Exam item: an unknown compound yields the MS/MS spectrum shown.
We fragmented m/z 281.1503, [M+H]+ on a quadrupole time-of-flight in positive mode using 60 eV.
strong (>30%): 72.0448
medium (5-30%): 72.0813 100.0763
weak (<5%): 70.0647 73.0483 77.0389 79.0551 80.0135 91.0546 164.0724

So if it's [M+H]+, the molecule itself is 281.1503 - 1.0073 = 280.1430 Da.
formula_candidates=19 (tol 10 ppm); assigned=C14H20N2O4; error=+2.6 ppm; rdbe=6
Explaining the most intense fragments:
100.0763 C5H10NO+, loss of C9H11NO3
72.0813 C4H10N+, loss of C10H11NO4
72.0448 C3H6NO+, loss of C11H15NO3
The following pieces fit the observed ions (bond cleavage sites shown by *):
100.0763 *CCC(=O)N(C)C
72.0448 *C(=O)N(C)C
We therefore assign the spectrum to CN(C)C(=O)CCOC(=O)c1noc2c1CCCCC2, a compound of formula C14H20N2O4.
